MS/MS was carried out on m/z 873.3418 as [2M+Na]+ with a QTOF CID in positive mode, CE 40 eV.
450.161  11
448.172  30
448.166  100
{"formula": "C23H27N3O3S"}
